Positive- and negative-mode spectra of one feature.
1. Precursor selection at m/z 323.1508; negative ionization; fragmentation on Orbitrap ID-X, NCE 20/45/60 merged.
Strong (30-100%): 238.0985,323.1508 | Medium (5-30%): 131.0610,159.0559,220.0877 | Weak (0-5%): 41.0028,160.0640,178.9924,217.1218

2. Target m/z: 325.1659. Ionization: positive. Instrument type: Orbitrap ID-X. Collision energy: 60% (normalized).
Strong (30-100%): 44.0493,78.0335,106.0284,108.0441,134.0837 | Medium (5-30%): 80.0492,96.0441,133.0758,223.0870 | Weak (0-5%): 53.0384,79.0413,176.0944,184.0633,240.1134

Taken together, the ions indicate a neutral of 324.1581 from 323.1508 as [M-H]-; 324.1586 from 325.1659 as [M+H]+.
formula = C18H20N4O2
fragments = from the [M-H]- precursor, 238.0985 C14H12N3O-; 220.0877 C14H10N3-; 160.0640 C9H8N2O-; 159.0559 C9H7N2O-; 131.0610 C8H7N2-
smiles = CC(N)CC(=O)Nc1ccc2c(c1)CCN2C(=O)c1cccnc1
